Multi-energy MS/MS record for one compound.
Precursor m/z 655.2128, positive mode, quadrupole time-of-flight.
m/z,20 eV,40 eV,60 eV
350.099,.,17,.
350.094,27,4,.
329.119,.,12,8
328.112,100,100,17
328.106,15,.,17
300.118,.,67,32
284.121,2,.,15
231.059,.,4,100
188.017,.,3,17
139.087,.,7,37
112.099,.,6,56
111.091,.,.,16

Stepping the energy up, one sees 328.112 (C17H18N3O2S+) lose its lead to 231.059 (C12H11N2OS+).
What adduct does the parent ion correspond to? [2M+H]+
Fragment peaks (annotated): 328.112 C17H18N3O2S+, 300.118 C16H18N3OS+, 231.059 C12H11N2OS+, 188.017 C10H6NOS+, 139.087 C7H11N2O+, 112.099 C6H12N2+, 111.091 C6H11N2+
Assigned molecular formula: C17H17N3O2S
What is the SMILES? O=C(c1nc(-c2ccccc2)cs1)N1CCN(C2CC2)C(=O)C1
